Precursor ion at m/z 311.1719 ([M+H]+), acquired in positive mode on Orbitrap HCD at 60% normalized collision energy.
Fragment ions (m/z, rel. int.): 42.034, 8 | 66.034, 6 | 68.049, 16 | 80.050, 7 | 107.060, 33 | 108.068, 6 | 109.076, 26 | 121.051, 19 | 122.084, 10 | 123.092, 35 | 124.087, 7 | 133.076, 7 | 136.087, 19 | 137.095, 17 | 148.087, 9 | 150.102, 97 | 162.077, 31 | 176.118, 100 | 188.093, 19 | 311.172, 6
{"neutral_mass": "310.1654", "precursor_ion": "C15H19N8+", "fragments": "188.093 C9H10N5+; 176.118 C10H14N3+; 162.077 C7H8N5+; 150.102 C8H12N3+; 136.087 C7H10N3+; 121.051 C5H5N4+; 109.076 C6H9N2+; 107.060 C6H7N2+", "formula": "C15H18N8", "rdbe": "11", "groups": "aniline nitrogen, piperazine, pyrimidine", "smiles": "Cc1cc(N2CCN(c3ccc4nncn4n3)CC2)nc(C)n1"}
